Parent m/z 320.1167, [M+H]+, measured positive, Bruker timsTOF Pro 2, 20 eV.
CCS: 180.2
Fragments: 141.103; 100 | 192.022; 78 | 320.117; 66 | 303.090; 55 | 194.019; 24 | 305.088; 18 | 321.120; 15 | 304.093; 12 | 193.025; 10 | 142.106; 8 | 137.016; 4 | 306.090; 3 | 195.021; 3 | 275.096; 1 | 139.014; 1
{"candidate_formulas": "C16H18ClN3O2 (+2.1 ppm), C22H13N3 (-4.8 ppm), C9H20F3N5S2 (-5.6 ppm), C11H24ClFNO4P (-6.7 ppm); 55 CHNOPSFCl formulas within 10 ppm", "formula": "C16H18ClN3O2", "fragments": "303.090 C16H16ClN2O2+; 192.022 C10H7ClNO+; 141.103 C7H13N2O+", "smiles": "NC(=O)C1CCN(Cc2ncc(-c3ccc(Cl)cc3)o2)CC1"}
